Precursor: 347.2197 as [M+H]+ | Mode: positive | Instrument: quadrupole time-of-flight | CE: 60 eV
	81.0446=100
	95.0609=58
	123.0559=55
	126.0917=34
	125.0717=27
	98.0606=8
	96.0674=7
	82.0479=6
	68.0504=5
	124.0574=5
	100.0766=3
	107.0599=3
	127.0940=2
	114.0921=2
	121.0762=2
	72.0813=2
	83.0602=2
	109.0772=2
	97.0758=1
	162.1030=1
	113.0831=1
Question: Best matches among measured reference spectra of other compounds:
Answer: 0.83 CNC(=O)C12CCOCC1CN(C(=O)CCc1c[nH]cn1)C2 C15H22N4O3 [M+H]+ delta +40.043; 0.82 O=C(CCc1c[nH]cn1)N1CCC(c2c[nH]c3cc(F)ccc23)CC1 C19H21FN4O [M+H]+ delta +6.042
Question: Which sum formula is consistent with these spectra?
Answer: C17H26N6O2
Question: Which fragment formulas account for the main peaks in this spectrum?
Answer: 123.0559 C6H7N2O+, 95.0609 C5H7N2+, 81.0446 C4H5N2+
Question: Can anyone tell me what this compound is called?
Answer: N-{[(2S,3S)-4-ethyl-3-(1-methyl-1H-pyrazol-5-yl)morpholin-2-yl]methyl}-3-(1H-imidazol-4-yl)propanamide
Question: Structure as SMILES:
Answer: CCN1CCOC(CNC(=O)CCc2c[nH]cn2)C1c1ccnn1C
